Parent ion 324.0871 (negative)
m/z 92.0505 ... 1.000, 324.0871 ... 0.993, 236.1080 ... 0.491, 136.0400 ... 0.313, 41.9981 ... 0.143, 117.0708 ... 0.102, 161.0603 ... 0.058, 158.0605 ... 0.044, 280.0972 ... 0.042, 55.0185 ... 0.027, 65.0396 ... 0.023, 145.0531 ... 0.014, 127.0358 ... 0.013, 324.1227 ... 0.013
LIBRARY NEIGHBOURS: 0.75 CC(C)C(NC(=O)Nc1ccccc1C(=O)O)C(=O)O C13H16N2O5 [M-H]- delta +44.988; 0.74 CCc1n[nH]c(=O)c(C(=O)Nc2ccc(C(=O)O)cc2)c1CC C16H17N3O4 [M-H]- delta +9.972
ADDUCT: [M-H]-
CANDIDATE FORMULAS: C16H17F2NO2S (-1.3 ppm), C18H15NO5 (-2.0 ppm), C19H16FNOS (+2.2 ppm), C8H19ClF3N5OS (-2.2 ppm), C11H21ClN3O4P (-4.4 ppm); 32 CHNOPSFCl formulas within 5 ppm
FORMULA: C18H15NO5
FRAGMENTS: 236.1080 C16H14NO-; 136.0400 C7H6NO2-; 117.0708 C9H9-; 92.0505 C6H6N-; 41.9981 CNO-
GROUPS: carboxylic acid; lactone; amide; benzene ring
SMILES: CC1(C(=O)Nc2ccccc2C(=O)O)Cc2ccccc2C(=O)O1
INSTRUMENT: Orbitrap ID-X, MSn scans merged into one pseudo-MS2
COLLISION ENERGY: NCE 20/40/45/60 merged
